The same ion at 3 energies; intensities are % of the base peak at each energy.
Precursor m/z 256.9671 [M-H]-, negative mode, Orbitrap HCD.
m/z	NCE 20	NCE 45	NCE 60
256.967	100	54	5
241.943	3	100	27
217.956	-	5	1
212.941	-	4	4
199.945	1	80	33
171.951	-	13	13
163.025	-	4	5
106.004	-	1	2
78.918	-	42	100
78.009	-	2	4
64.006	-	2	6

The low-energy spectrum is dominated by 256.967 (C7H6BrN4O2-), the high-energy spectrum by 78.918 (Br-).
- Main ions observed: 241.943 C6H3BrN4O2-, 78.918 Br-
- Molecular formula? C7H7BrN4O2
- What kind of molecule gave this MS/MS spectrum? Organoheterocyclic compounds > Imidazopyrimidines > Purines and purine derivatives
- Identify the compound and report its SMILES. Cn1c(=O)c2[nH]c(Br)nc2n(C)c1=O
- Compound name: 8-Bromotheophylline
